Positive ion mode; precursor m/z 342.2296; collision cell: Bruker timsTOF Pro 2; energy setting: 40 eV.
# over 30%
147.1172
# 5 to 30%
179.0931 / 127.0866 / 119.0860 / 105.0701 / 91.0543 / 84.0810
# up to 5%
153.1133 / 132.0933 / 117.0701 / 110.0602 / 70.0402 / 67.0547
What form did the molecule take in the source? [M+H]+. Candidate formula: C19H27N5O. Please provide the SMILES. CC(C)c1ccc(C(C)NC(=O)N2CCC(n3cncn3)CC2)cc1.
